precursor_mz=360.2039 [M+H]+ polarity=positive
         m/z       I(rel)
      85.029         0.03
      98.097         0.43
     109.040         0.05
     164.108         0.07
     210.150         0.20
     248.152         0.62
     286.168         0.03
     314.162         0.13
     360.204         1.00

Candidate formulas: C18H25N5O3 (+2.5 ppm), C17H30ClN3O3 (-2.6 ppm), C13H26ClN9O (+4.8 ppm), C18H25F4N3 (-5.1 ppm), C12H26N9O2P (+5.3 ppm); 39 CHNOPSFCl formulas within 10 ppm. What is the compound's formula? C18H25N5O3. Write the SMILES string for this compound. CCOC1CC1C(=O)N1CCCCCC1c1noc(-c2cnn(C)c2)n1. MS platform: Bruker timsTOF Pro 2. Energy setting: 20 eV. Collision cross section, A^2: 190.0.
